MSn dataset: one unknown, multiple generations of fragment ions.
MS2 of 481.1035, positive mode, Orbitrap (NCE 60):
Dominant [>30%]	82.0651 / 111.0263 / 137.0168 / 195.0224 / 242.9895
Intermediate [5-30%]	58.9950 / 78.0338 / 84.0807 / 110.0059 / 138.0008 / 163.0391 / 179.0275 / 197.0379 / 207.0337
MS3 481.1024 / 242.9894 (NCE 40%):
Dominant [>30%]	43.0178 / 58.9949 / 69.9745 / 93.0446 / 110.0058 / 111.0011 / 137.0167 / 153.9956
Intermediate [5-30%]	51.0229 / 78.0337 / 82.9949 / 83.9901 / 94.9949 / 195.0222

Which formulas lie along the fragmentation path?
C20H25N4O4S3+, minus C12H18N2OS gives C8H7N2O3S2+
1. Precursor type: [M+H]+
2. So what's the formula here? C20H24N4O4S3
3. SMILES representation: Cc1nc(-c2cc(S(=O)(=O)N3CCC(C(=O)NCCc4cccs4)CC3)c(C)s2)no1
